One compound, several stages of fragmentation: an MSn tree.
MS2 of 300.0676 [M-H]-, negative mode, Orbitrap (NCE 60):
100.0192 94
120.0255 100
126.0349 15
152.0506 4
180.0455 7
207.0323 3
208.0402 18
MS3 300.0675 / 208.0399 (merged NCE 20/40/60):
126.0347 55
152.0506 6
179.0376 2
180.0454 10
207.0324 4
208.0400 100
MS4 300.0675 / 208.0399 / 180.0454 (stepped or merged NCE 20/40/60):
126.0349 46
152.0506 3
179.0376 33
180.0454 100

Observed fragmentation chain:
C16H11FNO4-, minus C3H5FO2 gives C13H6NO2-, minus CO gives C12H6NO-
From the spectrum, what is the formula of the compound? C16H12FNO4. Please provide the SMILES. CC(Oc1ccc(Oc2ccc(C#N)cc2F)cc1)C(=O)O. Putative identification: Cyhalofop.
